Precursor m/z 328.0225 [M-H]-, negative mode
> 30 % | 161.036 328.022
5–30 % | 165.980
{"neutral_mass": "329.0293", "formula": "C15H11N3O2S2", "precursor_ion": "C15H10N3O2S2-", "fragments": "165.980 C7H4NS2-, 161.036 C8H5N2O2-", "smiles": "c1c(NC(=O)c2csc(-c3cccs3)n2)cccc1C(N)=O", "instrument": "Bruker timsTOF Pro 2", "collision_energy": "20 eV", "ccs": "181.5"}
